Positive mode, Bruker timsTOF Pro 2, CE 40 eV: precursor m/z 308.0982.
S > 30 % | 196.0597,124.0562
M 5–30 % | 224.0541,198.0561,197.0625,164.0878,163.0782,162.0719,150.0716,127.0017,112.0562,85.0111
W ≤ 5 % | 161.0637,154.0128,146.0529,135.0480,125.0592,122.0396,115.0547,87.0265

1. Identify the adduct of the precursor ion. [M+H]+
2. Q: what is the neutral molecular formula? C13H14FN5OS
3. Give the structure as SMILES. Cn1nnnc1SC1CCCN(c2cccc(F)c2)C1=O
